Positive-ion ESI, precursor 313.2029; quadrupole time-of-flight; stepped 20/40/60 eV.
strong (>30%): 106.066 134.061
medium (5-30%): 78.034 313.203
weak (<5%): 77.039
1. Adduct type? [M+H]+
2. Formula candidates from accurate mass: C18H24N4O (+2.0 ppm), C8H22F2N10O (+3.2 ppm), C13H30FN2O3P (-7.0 ppm); 20 CHNOPSFCl formulas within 10 ppm
3. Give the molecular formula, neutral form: C18H24N4O
4. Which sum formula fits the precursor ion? C18H25N4O+
5. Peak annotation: 134.061 C8H8NO+, 106.066 C7H8N+, 78.034 C5H4N+
6. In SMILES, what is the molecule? CC(C)(C)c1cc2n(n1)CCN(C(=O)CCc1ccccn1)C2
